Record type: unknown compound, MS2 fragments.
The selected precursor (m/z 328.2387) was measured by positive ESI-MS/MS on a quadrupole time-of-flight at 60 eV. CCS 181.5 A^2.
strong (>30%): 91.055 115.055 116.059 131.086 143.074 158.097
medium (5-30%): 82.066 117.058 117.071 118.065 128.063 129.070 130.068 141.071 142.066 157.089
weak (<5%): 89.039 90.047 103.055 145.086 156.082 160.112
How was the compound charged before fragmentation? [M+H]+
Monoisotopic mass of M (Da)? 327.2311
Which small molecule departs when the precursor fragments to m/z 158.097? C9H18N2O
Formula: C20H29N3O
2D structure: N#CC(C)(C)c1ccccc1CN1CCC(C(=O)NC(C)C)CC1
